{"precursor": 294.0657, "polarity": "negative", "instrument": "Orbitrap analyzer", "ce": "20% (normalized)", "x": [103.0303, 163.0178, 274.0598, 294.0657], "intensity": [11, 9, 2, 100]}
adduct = [M-H]-
formula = C14H9F4N3
smiles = N#Cc1ccc(NCc2cc(F)cc(C(F)(F)F)c2)cn1
